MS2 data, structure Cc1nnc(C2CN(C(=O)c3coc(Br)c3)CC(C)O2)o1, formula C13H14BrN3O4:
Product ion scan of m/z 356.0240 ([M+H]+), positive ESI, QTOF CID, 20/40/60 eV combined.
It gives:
strong (>30%): 172.924 [C5H2BrO2+]
medium (5-30%): 116.934 [C3H2Br+] 144.929 [C4H2BrO+] 229.983 [C8H9BrNO2+] 271.991 [C10H11BrNO3+] 356.024 [C13H15BrN3O4+]
weak (<5%): 99.056 [C4H7N2O+] 127.053
